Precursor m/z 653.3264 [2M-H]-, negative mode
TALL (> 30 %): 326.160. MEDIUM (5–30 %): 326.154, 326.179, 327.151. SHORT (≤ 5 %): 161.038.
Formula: C15H20F3N5
Rdbe: 7
Instrument: Bruker timsTOF Pro 2
Collision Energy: 60 eV
Ccs: 238.4
